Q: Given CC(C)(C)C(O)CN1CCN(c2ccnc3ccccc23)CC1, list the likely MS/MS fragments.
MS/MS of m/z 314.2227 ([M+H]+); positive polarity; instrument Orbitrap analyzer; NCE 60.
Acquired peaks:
Major (30-100%): m/z 171.0919 [C11H11N2+]	157.0761 [C10H9N2+]	143.0730	130.0652 [C9H8N+]
Moderate (5-30%): m/z 226.1342 [C14H16N3+]	156.0681 [C10H8N2+]	144.0809	56.0495 [C3H6N+]
